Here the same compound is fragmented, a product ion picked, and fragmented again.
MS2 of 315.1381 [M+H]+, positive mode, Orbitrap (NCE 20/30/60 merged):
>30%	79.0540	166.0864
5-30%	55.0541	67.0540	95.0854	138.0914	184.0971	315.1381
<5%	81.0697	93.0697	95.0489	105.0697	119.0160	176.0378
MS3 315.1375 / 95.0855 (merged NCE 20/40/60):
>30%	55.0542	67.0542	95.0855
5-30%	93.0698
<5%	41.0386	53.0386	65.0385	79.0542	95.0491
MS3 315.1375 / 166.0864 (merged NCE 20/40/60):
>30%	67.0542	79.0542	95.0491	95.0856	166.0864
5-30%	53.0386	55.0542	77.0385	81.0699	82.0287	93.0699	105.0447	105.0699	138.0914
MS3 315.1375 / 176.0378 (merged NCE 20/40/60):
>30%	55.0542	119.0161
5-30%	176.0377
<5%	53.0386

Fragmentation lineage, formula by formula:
C14H23N2O4S+, minus C7H12N2O4S gives C7H11+
C14H23N2O4S+, minus C5H11NO2S gives C9H12NO2+
C14H23N2O4S+, minus C8H13NO gives C6H10NO3S+
1. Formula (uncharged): C14H22N2O4S
2. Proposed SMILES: CN(C(=O)N1CC2C3CCC(O3)C2C1)C1CCS(=O)(=O)C1
